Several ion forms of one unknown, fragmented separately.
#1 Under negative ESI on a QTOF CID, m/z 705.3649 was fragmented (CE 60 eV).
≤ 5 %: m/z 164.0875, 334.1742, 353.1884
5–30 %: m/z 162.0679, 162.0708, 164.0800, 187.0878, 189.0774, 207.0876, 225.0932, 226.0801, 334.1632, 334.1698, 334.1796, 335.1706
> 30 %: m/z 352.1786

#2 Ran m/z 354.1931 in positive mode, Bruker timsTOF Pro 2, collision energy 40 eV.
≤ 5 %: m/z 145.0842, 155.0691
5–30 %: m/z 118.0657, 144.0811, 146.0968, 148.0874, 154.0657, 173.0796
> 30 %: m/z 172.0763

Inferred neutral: 353.1861 from 705.3649 as [2M-H]-, 353.1858 from 354.1931 as [M+H]+
Determine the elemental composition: C19H23N5O2. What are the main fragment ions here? from the [2M-H]- precursor, 352.1786 C19H22N5O2-, 334.1698 C19H20N5O-, 189.0774 C9H9N4O-, 187.0878 C11H11N2O-, 162.0679 C8H8N3O-. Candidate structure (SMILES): c1cccc2cc(C(=O)NCC3CC(c4nnc[nH]4)CC3O)n(CC)c12.
